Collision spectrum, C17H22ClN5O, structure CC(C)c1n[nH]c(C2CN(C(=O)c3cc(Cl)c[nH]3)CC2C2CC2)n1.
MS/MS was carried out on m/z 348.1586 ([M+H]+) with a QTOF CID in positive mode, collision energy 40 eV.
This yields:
picco 110.097 int. 96
picco 112.088 int. 146
picco 138.103 int. 109
picco 150.103 int. 152
picco 190.135 int. 161
picco 192.150 int. 999
picco 204.151 int. 133
picco 221.177 int. 755
CCS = 185.3
